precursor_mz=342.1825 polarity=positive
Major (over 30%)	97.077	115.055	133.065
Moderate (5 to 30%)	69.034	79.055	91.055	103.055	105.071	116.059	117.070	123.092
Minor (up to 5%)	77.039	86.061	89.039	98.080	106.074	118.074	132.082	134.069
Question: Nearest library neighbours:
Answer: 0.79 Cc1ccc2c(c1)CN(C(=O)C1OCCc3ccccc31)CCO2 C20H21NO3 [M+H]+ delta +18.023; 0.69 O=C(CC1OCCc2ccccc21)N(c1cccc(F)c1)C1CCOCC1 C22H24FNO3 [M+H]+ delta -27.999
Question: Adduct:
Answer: [M+H]+
Question: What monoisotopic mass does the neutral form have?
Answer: 341.1739
Question: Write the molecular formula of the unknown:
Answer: C19H23N3O3
Question: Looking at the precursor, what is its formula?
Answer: C19H24N3O3+
Question: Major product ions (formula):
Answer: 133.065 C9H9O+, 123.092 C7H11N2+, 117.070 C9H9+, 115.055 C9H7+, 105.071 C8H9+, 97.077 C5H9N2+, 91.055 C7H7+, 69.034 C4H5O+
Question: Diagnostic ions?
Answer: 91.055 = benzyl/tropylium, 77.039 = phenyl
Question: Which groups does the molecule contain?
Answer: carboxylic acid, amide, benzene ring, pyrazole
Question: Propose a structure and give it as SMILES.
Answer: O=C(O)C1CC(NC(=O)CC(C)n2nc(C)cc2C)c2ccccc21
Question: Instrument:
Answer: Bruker timsTOF Pro 2
Question: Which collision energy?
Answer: 60 eV
Question: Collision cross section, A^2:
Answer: 185.7
